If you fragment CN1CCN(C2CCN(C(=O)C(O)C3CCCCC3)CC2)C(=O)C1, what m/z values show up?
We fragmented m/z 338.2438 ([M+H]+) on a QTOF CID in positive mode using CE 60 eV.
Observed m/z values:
95.086/100 = C7H11+;84.081/95 = C5H10N+;82.065/74 = C5H8N+;125.108/40 = C7H13N2+;72.081/38 = C4H10N+;67.054/37 = C5H7+;115.087/25 = C5H11N2O+;93.070/15 = C7H9+;168.114/14 = C8H14N3O+;153.103/14 = C8H13N2O+;181.134/12 = C10H17N2O+;87.092/10 = C4H11N2+;127.123/10 = C7H15N2+;98.084/9 = C5H10N2+;86.060/8 = C4H8NO+;125.071/7 = C6H9N2O+;70.065/7 = C4H8N+;96.081/7 = C6H10N+;198.161/7 = C10H20N3O+;108.081/6 = C7H10N+.
